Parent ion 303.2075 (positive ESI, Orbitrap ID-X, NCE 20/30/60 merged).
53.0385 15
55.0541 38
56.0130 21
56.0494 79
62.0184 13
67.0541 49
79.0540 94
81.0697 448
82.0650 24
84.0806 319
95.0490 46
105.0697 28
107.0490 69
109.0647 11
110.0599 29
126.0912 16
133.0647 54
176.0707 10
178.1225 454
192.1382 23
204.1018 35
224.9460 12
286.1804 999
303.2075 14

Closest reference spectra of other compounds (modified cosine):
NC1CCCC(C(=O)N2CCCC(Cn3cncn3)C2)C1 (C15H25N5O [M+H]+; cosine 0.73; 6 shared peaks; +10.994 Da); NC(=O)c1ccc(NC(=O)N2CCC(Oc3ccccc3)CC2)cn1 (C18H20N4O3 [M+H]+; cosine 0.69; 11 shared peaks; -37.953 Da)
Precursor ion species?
[M+H]+
Possible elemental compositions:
C11H26N8S (+0.4 ppm), C15H27FN2O3 (-1.1 ppm), C18H26N2O2 (+2.6 ppm), C16H31O3P (-2.8 ppm), C8H24F2N8O2 (+4.0 ppm); 6 CHNOPSFCl formulas within 5 ppm
Neutral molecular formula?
C18H26N2O2
Signature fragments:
84.0806 = tetrahydropyridinium (piperidine type)
Equivalents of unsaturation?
7
Which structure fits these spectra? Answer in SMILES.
NC1CCC(C(=O)N2CCC(Oc3ccccc3)CC2)CC1
